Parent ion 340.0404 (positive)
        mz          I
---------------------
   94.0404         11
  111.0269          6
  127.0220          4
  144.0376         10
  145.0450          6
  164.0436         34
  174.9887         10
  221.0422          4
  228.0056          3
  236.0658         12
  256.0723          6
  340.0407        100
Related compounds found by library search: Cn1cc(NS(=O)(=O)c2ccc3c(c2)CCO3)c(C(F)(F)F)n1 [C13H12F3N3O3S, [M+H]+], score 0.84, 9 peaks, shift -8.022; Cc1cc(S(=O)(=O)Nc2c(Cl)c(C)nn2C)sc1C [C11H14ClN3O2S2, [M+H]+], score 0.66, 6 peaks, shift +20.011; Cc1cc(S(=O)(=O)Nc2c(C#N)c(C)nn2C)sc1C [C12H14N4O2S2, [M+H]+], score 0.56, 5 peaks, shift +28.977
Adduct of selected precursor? [M+H]+
MolecularFormula: C11H12F3N3O2S2
Proposed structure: Cc1cc(S(=O)(=O)Nc2cn(C)nc2C(F)(F)F)c(C)s1
Instrument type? Bruker timsTOF Pro 2
Energy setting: stepped 20/40/60 eV
CCS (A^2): 170.9
